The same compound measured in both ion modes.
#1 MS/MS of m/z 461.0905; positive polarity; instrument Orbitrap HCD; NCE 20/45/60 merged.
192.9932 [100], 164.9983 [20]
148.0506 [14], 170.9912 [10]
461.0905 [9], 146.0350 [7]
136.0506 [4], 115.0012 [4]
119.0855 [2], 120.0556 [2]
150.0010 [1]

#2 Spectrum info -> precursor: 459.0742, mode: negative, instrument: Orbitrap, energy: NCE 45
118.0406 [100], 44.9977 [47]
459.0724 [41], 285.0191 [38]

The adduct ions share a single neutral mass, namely 460.0832 from 461.0905 as [M+H]+; 460.0815 from 459.0742 as [M-H]-.
FORMULA: C21H15F3N4O3S
FRAGMENTS: from the [M-H]- precursor, 118.0406 C6H4N3-
SMILES: C(F)(F)(F)c1cccc(S(=O)(=O)c2ccc(CNC(=O)c3cnc4[nH]ncc4c3)cc2)c1
